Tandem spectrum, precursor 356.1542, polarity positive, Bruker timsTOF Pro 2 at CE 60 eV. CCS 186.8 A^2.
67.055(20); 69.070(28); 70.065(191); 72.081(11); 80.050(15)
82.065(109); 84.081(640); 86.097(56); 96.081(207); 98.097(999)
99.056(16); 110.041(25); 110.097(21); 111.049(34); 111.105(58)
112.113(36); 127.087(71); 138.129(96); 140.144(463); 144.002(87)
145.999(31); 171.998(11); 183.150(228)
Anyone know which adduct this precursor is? [M+H]+
Anyone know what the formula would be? C17H23ClFN3O2
Major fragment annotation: 140.144 C9H18N+; 98.097 C6H12N+; 84.081 C5H10N+
Which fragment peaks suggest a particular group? 84.081 = tetrahydropyridinium (piperidine type)
Annotation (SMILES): CCCCN1CCC(NC(=O)C(=O)Nc2ccc(F)cc2Cl)CC1
